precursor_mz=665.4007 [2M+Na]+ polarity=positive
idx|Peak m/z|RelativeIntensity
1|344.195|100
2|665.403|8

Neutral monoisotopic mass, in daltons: 321.2052
From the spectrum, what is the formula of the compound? C17H27N3O3
Instrument: Bruker timsTOF Pro 2
Collision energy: 20 eV
CCS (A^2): 274.9
